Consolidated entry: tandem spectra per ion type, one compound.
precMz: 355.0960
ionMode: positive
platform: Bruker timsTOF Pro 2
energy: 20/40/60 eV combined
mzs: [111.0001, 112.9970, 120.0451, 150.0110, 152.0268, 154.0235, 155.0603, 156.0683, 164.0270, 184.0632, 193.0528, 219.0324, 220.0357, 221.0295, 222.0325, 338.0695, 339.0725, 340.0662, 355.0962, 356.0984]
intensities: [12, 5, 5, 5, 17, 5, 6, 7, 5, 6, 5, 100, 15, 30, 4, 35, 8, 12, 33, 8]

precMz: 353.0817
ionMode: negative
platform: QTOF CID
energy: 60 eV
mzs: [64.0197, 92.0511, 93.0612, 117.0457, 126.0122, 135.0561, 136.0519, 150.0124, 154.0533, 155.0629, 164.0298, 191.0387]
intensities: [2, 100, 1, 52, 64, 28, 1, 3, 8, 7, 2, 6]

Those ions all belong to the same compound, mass 354.0887 from 355.0960 as [M+H]+, 354.0890 from 353.0817 as [M-H]-.
- Identify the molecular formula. C18H15ClN4O2
- Annotated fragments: from the [M+H]+ precursor, 338.0695 C18H13ClN3O2+; 219.0324 C11H8ClN2O+; 156.0683 C10H8N2+; 155.0603 C10H7N2+; 111.0001 C6H4Cl+
- Report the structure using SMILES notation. Cc1c(C(=O)Nc2ccc(C(N)=O)cc2)cnn1-c1cccc(Cl)c1
